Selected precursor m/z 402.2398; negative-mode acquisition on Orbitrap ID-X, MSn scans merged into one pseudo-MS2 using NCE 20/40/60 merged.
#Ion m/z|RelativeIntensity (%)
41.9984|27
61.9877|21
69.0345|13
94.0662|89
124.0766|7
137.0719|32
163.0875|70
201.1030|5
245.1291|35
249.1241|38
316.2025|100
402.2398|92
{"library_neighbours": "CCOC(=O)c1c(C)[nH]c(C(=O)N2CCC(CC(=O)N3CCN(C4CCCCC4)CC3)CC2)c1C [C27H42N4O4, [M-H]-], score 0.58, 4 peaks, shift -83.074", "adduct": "[M-H]-", "formula": "C22H33N3O4", "groups": "ester; amide; piperidine; pyrrolidine", "smiles": "Cc1[nH]c(C(=O)N2CCC(CC(=O)N3CCCC3)CC2)c(C)c1C(=O)OC(C)C", "name": "PROPAN-2-YL 2,4-DIMETHYL-5-{4-[2-OXO-2-(PYRROLIDIN-1-YL)ETHYL]PIPERIDINE-1-CARBONYL}-1H-PYRROLE-3-CARBOXYLATE"}
